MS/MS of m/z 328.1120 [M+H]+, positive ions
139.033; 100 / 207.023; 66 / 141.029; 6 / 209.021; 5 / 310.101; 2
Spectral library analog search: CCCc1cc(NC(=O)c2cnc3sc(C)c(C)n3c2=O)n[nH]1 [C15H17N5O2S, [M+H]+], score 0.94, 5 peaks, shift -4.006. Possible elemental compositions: C17H17N3O2S (+1.8 ppm), C16H19ClFNO3 (+3.0 ppm), C10H17F3N5O2P (-7.6 ppm), C12H15F2N7S (-9.3 ppm), C13H13N9S (+10.0 ppm); 57 CHNOPSFCl formulas within 10 ppm. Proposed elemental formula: C17H17N3O2S. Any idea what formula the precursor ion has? C17H18N3O2S+. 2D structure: Cc1cc(C)cc(NC(=O)c2cnc3sc(C)c(C)n3c2=O)c1. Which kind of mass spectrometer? Bruker timsTOF Pro 2. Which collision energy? 40 eV. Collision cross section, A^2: 178.4.
